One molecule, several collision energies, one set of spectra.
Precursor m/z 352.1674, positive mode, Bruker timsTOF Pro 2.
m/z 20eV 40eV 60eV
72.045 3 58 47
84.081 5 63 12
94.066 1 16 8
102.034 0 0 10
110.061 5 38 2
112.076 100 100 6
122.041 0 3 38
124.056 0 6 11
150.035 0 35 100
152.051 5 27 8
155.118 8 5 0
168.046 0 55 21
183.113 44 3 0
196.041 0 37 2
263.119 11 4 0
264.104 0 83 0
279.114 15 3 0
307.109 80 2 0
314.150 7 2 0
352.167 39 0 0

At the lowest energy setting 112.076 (C6H10NO+) is the base peak; at the highest, 150.035 (C8H5FNO+) is.
Ionization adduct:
[M+H]+
Key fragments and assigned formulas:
307.109 C15H16FN2O4+; 279.114 C14H16FN2O3+; 264.104 C14H15FNO3+; 263.119 C14H16FN2O2+; 196.041 C9H7FNO3+; 183.113 C9H15N2O2+; 168.046 C8H7FNO2+; 152.051 C8H7FNO+
Neutral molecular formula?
C17H22FN3O4
Which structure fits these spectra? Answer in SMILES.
Cc1cc(F)c(NC(=O)C2CCN(C(=O)N(C)C)CC2)cc1C(=O)O
